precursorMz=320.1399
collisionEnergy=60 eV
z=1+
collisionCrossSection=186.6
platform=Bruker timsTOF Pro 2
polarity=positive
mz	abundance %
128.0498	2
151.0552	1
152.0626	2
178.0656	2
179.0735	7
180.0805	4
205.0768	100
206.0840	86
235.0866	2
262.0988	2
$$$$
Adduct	[M+H]+
Formula	C19H17N3O2
Smiles	COC1CN(C(=O)c2cc(-c3cccnc3)nc3ccccc23)C1
